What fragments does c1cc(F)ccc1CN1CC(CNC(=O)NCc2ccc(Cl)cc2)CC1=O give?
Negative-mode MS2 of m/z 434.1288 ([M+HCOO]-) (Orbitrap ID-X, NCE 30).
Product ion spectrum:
high (above 30% of base peak) | 44.9977, 388.1227 [C20H20ClFN3O2-]
mid (5-30%) | 221.1086, 166.0056
low (below 5%) | 41.9980 [CNO-], 247.0879, 82.0292 [C4H4NO-]
